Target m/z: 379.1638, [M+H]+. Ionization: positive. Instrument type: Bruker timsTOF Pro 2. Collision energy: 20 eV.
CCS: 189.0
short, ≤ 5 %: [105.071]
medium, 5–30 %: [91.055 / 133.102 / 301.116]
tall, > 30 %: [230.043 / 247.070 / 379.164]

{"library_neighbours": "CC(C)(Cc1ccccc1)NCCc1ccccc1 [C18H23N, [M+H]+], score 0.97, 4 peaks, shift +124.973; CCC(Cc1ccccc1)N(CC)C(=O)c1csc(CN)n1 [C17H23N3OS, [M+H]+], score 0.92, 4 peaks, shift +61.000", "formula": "C20H21F3N2O2", "fragments": "301.116 C14H16F3N2O2+; 247.070 C10H10F3N2O2+; 230.043 C10H7F3NO2+", "neutral_losses": "C6H6 (benzene) to 301.116", "smiles": "CC(=O)Nc1cc(C(=O)NCC(C)(C)c2ccccc2)cc(C(F)(F)F)c1", "name": "3-acetamido-N-(2-methyl-2-phenylpropyl)-5-(trifluoromethyl)benzamide"}
